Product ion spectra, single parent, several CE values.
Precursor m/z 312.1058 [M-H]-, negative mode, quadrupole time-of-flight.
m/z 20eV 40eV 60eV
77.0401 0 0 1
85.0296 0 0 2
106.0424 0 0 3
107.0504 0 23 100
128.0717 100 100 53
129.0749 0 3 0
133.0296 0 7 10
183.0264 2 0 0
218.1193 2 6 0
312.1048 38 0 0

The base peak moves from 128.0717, C6H10NO2-, at the lowest energy to 107.0504, C7H7O-, at the highest.
FRAGMENTS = 133.0296 C8H5O2-, 128.0717 C6H10NO2-, 107.0504 C7H7O-
FORMULA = C15H17F2NO4
SMILES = CC1(C(=O)O)CCN(C(=O)Cc2ccccc2OC(F)F)C1
